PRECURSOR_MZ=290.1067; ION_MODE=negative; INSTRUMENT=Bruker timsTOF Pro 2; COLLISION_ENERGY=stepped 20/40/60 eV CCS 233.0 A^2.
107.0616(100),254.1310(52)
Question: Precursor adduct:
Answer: [M+Cl]-
Question: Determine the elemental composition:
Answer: C15H17N3O
Question: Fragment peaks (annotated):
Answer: 254.1310 C15H16N3O-; 107.0616 C6H7N2-
Question: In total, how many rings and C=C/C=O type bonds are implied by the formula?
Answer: 9
Question: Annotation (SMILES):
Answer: Cc1ccccc1CNC(=O)Nc1ccncc1C
